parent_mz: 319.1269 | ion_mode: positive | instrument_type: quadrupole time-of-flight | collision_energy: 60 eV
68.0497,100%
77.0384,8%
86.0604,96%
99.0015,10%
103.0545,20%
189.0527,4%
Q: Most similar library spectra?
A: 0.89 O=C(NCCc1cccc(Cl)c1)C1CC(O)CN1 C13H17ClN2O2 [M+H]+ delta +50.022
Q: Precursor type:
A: [M+H]+
Q: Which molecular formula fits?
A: C14H17F3N2O3
Q: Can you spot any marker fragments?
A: 77.0384 = phenyl
Q: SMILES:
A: O=C(NCCc1ccc(OC(F)(F)F)cc1)C1CC(O)CN1
Q: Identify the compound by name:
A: 4-hydroxy-N-{2-[4-(trifluoromethoxy)phenyl]ethyl}pyrrolidine-2-carboxamide
